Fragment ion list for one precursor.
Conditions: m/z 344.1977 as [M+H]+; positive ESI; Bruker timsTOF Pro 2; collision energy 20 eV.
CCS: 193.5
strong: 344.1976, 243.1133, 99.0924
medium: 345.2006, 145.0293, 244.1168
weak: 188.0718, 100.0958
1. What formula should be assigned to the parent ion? C19H26N3O3+
2. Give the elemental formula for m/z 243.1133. C14H15N2O2+
3. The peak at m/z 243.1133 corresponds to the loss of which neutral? C5H11NO
4. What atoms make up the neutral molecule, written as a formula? C19H25N3O3
5. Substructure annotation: amide; tertiary amine; benzene ring; piperazine; furan
6. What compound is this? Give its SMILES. CCC(C)NC(=O)CN1CCN(C(=O)c2coc3ccccc23)CC1
